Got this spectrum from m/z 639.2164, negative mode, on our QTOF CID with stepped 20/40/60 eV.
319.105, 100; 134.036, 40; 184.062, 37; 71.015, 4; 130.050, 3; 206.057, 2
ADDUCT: [2M-H]-
NEUTRAL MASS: 320.1121
FORMULA: C14H16N4O5
FRAGMENTS: 319.105 C14H15N4O5-; 184.062 C8H10NO4-; 134.036 C6H4N3O-; 71.015 C3H3O2-
RDBE: 9
SMILES: OC(=O)C1COCCN1C(=O)CCn1nc2ccccn2c1=O
